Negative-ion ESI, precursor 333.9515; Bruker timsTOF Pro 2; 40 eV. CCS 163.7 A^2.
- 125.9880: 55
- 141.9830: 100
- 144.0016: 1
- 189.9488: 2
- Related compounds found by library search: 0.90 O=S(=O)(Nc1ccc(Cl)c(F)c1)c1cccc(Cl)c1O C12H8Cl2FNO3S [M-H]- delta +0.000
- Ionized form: [M-H]-
- Identify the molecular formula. C12H8Cl2FNO3S
- Translate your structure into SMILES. c1(O)c(Cl)cccc1S(=O)(=O)Nc1cccc(Cl)c1F
- Exam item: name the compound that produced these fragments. 3-chloro-N-(3-chloro-2-fluorophenyl)-2-hydroxybenzene-1-sulfonamide
